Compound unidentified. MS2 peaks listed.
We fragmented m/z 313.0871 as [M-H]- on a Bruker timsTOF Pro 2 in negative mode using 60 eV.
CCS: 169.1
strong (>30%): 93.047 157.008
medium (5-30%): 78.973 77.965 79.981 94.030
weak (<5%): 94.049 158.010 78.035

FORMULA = C13H18N2O5S
NAME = 2-(oxan-4-yl)-3-(pyridine-3-sulfonamido)propanoic acid
SMILES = O=C(O)C(CNS(=O)(=O)c1cccnc1)C1CCOCC1
